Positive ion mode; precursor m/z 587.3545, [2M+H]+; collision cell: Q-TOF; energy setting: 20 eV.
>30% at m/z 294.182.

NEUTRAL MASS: 293.1739
FORMULA: C15H23N3O3
